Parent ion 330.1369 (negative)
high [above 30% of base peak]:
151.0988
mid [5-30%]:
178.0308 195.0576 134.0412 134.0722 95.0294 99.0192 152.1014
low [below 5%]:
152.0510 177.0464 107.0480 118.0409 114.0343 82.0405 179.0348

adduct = [M-H]-
formula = C16H18FN5O2
fragments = 195.0576 C9H8FN2O2-; 178.0308 C9H5FNO2-; 151.0988 C7H11N4-
smiles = O=C(NCC(=O)N1CCCCC1c1nc[nH]n1)c1cccc(F)c1
name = 3-fluoro-N-{2-oxo-2-[2-(1H-1,2,4-triazol-3-yl)piperidin-1-yl]ethyl}benzamide
instrument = Bruker timsTOF Pro 2
collision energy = 40 eV
ccs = 175.0
